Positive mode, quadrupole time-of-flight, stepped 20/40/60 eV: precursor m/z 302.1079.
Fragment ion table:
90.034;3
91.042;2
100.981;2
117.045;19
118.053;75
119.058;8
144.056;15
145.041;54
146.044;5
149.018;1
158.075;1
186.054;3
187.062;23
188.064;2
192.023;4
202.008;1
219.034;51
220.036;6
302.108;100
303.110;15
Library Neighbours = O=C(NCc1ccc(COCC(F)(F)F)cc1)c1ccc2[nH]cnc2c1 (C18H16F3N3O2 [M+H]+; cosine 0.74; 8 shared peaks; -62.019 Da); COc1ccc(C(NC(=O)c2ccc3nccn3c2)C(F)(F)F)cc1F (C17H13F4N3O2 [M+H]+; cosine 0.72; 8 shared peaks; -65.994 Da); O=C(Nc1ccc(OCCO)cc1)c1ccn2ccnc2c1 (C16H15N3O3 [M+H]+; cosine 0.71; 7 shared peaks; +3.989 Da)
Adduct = [M+H]+
Formula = C14H15N5OS
Fragments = 145.041 C8H5N2O+; 144.056 C8H6N3+; 118.053 C7H6N2+; 117.045 C7H5N2+
Groups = amide, benzene ring, imidazole
Name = N-(3-tert-butyl-1,2,4-thiadiazol-5-yl)-1H-1,3-benzodiazole-5-carboxamide
Smiles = CC(C)(C)c1nsc(NC(=O)c2ccc3[nH]cnc3c2)n1
